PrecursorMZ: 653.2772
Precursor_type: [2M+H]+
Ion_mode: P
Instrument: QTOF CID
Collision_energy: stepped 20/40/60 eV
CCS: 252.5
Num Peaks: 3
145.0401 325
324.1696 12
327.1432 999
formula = C15H17F3N4O
fragments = 327.1432 C15H18F3N4O+, 145.0401 C8H5N2O+
smiles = CC(N1CCN(C(=O)c2ccc3[nH]cnc3c2)CC1)C(F)(F)F
